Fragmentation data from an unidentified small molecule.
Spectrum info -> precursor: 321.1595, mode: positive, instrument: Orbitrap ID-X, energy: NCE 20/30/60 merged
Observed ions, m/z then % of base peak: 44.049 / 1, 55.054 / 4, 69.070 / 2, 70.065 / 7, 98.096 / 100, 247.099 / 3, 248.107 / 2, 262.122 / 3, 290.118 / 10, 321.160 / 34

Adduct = [M+H]+
Formula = C20H20N2O2
Smiles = O=C(CN1CCCCC1)Nc1cccc2c1C(=O)c1ccccc1-2
